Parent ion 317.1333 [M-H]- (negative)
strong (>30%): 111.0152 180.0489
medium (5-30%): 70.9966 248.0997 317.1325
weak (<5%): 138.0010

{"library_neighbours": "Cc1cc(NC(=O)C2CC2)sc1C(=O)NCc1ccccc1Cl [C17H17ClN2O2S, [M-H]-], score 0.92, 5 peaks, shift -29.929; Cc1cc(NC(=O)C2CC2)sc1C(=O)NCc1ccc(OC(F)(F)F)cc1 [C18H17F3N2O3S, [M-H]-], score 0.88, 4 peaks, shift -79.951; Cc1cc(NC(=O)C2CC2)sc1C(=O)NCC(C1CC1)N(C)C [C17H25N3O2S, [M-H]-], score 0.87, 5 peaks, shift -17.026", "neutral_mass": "318.1402", "formula": "C17H22N2O2S", "precursor_ion": "C17H21N2O2S-", "smiles": "Cc1cc(NC(=O)C2CC2)sc1C(=O)NC(C1CC1)C1CC1", "instrument": "Bruker timsTOF Pro 2", "collision_energy": "40 eV", "ccs": "187.4"}
